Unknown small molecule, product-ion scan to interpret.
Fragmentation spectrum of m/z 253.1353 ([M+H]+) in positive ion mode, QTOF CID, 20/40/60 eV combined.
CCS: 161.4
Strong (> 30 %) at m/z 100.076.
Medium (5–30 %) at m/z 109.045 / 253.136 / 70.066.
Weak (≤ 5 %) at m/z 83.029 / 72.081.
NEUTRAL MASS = 252.1274
FRAGMENTS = 109.045 C7H6F+, 100.076 C5H10NO+, 70.066 C4H8N+
DIAGNOSTIC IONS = 109.045 = fluorobenzyl, 100.076 = methylene-morpholinium
FORMULA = C13H17FN2O2
SMILES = O=C(CN1CCOCC1)NCc1ccc(F)cc1
